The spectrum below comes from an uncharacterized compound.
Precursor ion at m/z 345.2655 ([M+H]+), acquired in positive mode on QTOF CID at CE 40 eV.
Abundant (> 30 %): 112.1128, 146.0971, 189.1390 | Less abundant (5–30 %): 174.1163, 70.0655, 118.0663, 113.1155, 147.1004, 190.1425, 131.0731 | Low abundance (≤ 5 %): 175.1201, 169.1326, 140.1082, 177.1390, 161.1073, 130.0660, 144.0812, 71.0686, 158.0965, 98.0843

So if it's [M+H]+, the molecule itself is 345.2655 - 1.0073 = 344.2582 Da.
Q: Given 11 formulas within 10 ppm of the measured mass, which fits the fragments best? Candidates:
C17H33FN4O2 -1.5 ppm, 51%
C20H32N4O +1.8 ppm, 91%
C18H37N2O2P -3.0 ppm, 41%
C13H29FN10 +6.3 ppm, 51%
Only C20H32N4O explains m/z 140.1082, assigning it to C8H14NO+; C13H29FN10 does not.
Note: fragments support C20H32N4O best. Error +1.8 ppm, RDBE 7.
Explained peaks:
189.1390 C12H17N2+, loss of C8H16N2O
174.1163 C11H14N2+, loss of C9H19N2O
169.1326 C9H17N2O+, loss of C11H16N2
146.0971 C10H12N+, loss of C10H21N3O
131.0731 C9H9N+, loss of C11H24N3O
118.0663 C8H8N+, loss of C12H25N3O
112.1128 C7H14N+, loss of C13H19N3O
70.0655 C4H8N+, loss of C16H25N3O
Fragment-to-structure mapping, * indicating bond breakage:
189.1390 *Cc1ccccc1N1CCN(C)CC1
174.1163 *c1ccccc1N1CCN(C)CC1
169.1326 *CNC(=O)CN1CCC(C)CC1
112.1128 *CN1CCC(C)CC1
In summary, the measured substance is CC1CCN(CC(=O)NCc2ccccc2N2CCN(C)CC2)CC1, of composition C20H32N4O.
